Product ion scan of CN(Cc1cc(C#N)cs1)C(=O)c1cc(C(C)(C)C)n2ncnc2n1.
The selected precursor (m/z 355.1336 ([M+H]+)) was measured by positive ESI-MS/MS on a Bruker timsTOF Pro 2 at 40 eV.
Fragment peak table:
- high (> 30 %): 122.0068	151.0335	162.0909	175.0986	176.1061	177.1141	355.1341
- mid (5–30 %): 108.0816	121.0518	160.0884	161.0834	230.1038	283.0880	325.0874	340.1096
- low (≤ 5 %): 119.0361	147.0679	232.1188	286.1137
